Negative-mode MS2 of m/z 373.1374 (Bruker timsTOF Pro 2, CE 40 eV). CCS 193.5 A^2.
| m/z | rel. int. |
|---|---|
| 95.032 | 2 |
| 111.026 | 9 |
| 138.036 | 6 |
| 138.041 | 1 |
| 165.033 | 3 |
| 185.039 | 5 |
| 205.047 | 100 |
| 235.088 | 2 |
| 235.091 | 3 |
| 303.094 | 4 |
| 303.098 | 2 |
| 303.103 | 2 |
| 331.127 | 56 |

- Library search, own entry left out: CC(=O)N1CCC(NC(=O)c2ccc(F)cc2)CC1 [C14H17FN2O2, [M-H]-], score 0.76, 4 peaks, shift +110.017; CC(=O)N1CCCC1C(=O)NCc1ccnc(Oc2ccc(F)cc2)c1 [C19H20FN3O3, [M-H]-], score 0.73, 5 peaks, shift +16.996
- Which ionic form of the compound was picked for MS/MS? [M-H]-
- what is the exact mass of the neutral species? 374.1442
- What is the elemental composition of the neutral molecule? C20H20F2N2O3
- Proposed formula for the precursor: C20H19F2N2O3-
- What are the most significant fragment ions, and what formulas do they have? 331.127 C18H17F2N2O2-; 205.047 C12H7F2O-; 138.036 C7H5FNO-
- Groups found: amide, benzene ring, pyrrolidine, aryl fluoride
- Structure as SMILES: CC(=O)N1CCCC1C(=O)NCc1ccc(Oc2ccccc2F)c(F)c1
